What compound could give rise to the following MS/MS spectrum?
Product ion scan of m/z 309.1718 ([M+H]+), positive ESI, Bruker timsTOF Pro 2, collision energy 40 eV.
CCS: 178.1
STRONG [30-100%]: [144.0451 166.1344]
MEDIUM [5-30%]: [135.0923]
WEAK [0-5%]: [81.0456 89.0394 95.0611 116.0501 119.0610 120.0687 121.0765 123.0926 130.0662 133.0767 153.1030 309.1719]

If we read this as [M+H]+, the neutral should be 309.1718 - 1.0073 = 308.1645 Da.
Candidates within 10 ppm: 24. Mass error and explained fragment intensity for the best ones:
C15H21FN4O2 -1.1 ppm, 98%
C18H20N4O +2.6 ppm, 98%
C15H24N4OS -8.3 ppm, 98%
Coverage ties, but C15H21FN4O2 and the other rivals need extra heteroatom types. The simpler C18H20N4O is right (+2.6 ppm; RDBE 11).
Main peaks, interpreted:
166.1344 C9H16N3+, loss of C9H5NO
144.0451 C9H6NO+, loss of C9H15N3
135.0923 C8H11N2+, loss of C10H10N2O
133.0767 C8H9N2+, loss of C10H12N2O
116.0501 C8H6N+, loss of C10H15N3O
Matched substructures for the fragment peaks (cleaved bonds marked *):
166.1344 *N(C)CC1CCc2nccn2C1
144.0451 *C(=O)c1cc2ccccc2[nH]1
135.0923 *CC1CCc2nccn2C1
133.0767 *CC1CCc2nccn2C1
Best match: N-({5H,6H,7H,8H-imidazo[1,2-a]pyridin-6-yl}methyl)-N-methyl-1H-indole-2-carboxamide (C18H20N4O), SMILES CN(CC1CCc2nccn2C1)C(=O)c1cc2ccccc2[nH]1
